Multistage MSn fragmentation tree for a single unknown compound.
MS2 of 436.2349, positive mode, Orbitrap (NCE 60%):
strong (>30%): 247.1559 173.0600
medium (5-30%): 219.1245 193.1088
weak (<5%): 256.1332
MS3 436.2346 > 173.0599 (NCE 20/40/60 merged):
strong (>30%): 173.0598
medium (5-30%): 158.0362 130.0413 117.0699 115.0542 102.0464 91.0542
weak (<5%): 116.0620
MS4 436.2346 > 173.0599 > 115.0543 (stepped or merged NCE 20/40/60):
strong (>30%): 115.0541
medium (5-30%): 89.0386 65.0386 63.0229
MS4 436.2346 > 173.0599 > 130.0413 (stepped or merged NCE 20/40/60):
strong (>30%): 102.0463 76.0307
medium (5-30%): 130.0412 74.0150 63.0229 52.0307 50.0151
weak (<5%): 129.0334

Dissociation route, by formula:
C24H30N5O3+ -(C13H21N5O)-> C11H9O2+ -(C2H2O2)-> C9H7+
C24H30N5O3+ -(C13H21N5O)-> C11H9O2+ -(C2H3O)-> C9H6O+
Question: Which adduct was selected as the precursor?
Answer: [M+H]+
Question: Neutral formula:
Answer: C24H29N5O3
Question: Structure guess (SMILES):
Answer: CCc1ccc2occ(C(=O)NC3CCCN(c4cc(N5CCOCC5)ncn4)C3)c2c1
